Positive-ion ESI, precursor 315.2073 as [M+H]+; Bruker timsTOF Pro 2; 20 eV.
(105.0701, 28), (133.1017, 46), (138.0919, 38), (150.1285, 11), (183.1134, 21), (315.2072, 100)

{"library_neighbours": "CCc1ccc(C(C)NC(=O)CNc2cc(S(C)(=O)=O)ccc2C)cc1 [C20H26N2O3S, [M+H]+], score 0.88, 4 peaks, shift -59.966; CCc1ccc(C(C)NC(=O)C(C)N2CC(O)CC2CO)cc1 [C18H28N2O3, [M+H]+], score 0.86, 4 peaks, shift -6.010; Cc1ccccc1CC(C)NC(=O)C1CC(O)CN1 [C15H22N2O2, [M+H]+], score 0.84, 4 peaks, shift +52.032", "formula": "C19H26N2O2", "fragments": "138.0919 C8H12NO+; 133.1017 C10H13+; 105.0701 C8H9+", "rdbe": "8", "smiles": "CCC(C(=O)NC(C)Cc1ccccc1C)c1c(C)noc1C", "name": "2-(3,5-dimethyl-1,2-oxazol-4-yl)-N-[1-(2-methylphenyl)propan-2-yl]butanamide"}
